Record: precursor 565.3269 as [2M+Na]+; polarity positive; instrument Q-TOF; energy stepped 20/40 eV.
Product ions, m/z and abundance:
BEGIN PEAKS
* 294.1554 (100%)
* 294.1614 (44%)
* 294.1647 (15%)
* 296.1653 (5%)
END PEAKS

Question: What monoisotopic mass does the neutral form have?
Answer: 271.1685
Question: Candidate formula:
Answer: C16H21N3O
